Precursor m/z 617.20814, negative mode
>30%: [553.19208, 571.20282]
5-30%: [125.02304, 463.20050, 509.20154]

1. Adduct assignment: [M+HCOO]-
2. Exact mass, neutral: 572.2105
3. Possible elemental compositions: C26H36O14 (-1.0 ppm), C19H32F3N8O7P (+2.7 ppm), C24H35F3O12 (+3.3 ppm), C30H37Cl2F3O3 (+4.8 ppm); 311 CHNOPSFCl formulas within 5 ppm
4. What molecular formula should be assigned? C26H36O14
5. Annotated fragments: 571.20282 C26H35O14-; 553.19208 C26H33O13-; 509.20154 C25H33O11-
6. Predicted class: Lipids and lipid-like molecules / Prenol lipids
7. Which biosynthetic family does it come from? Terpenoids / Triterpenoids
8. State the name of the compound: Eurycomanol 2-O-
9. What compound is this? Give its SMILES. C1(=O)OC2CC3C(C)=CC(OC4OC(CO)C(O)C(O)C4O)C(O)C3(C)C3C4(O)OCC23C(O)(C(=C)C4O)C1O
10. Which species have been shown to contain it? Eurycoma longifolia
11. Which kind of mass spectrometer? Orbitrap ID-X
12. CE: 15% (normalized)
